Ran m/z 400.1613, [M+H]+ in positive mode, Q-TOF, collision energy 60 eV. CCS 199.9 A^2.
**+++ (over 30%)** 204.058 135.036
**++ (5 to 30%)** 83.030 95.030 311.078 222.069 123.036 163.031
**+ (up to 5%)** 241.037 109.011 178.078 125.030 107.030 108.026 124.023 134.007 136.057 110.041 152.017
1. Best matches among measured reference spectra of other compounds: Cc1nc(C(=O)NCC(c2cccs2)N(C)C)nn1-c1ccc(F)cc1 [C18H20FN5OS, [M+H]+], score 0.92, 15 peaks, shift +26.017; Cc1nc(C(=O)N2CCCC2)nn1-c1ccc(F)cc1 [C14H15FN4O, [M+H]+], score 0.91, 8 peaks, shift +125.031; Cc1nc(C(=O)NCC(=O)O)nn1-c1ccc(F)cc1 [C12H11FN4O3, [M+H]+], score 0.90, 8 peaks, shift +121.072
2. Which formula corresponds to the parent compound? C20H22FN5OS
3. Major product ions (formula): 311.078 C16H12FN4S+, 204.058 C10H7FN3O+, 95.030 C6H4F+
4. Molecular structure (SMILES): Cc1nc(C(=O)NCC(c2cccs2)N2CCCC2)nn1-c1ccc(F)cc1
